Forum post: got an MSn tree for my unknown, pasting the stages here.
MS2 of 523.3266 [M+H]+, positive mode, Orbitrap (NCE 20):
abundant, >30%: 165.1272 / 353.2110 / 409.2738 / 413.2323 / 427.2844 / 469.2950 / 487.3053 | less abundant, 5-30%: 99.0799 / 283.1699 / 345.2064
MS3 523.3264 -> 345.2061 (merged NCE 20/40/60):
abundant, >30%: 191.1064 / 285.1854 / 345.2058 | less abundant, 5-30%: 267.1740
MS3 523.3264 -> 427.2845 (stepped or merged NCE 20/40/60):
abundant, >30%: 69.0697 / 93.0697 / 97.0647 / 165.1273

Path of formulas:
C29H47O8+ -(C8H18O4)-> C21H29O4+
C29H47O8+ -(C2H8O4)-> C27H39O4+
Anyone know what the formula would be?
C29H46O8
Into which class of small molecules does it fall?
Lipids and lipid-like molecules / Steroids and steroid derivatives
Structural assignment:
CC(=O)OC1CC2(C)C(CC1O)C(=O)C=C1C2CCC2(C)C(C(C)(O)C(O)CCC(C)(C)O)CCC12O
Which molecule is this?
2-O-Acetyl-20-hydroxyecdysone
Most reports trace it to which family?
Asteraceae
